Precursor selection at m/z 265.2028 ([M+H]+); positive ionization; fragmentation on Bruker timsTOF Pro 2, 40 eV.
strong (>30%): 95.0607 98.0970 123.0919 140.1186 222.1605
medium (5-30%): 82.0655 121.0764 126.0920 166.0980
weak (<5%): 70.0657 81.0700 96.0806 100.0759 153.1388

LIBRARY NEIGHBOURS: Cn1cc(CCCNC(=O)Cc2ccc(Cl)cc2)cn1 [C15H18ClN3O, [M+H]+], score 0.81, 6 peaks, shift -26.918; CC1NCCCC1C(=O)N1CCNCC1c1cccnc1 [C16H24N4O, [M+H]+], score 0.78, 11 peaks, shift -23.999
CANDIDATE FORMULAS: C14H24N4O (+1.9 ppm), C12H29N2O2P (-4.3 ppm), C13H29ClN2O (-5.0 ppm), C13H28O5 (+7.0 ppm); 6 CHNOPSFCl formulas within 10 ppm
FORMULA: C14H24N4O
SMILES: Cc1[nH]ncc1CCCNC(=O)C1CCCNC1C
